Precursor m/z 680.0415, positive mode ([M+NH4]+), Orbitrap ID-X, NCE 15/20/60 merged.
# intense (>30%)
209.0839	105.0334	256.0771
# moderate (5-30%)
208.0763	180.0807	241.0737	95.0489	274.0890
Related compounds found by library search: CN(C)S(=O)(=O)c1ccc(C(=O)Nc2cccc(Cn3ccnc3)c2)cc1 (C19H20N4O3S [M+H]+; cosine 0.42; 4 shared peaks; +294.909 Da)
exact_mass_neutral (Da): 662.0063
Molecular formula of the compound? C25H14BrF11N2O2
Peak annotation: 256.0771 C15H11FNO2+; 209.0839 C14H11NO+; 180.0807 C13H10N+; 105.0334 C7H5O+
RDB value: 14
Q: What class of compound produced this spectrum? Benzene and substituted derivatives / Anilides
What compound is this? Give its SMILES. CN(C(=O)c1ccccc1)c1cccc(C(=O)Nc2c(Br)cc(C(F)(C(F)(F)F)C(F)(F)F)cc2C(F)(F)F)c1F
What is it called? broflanilide
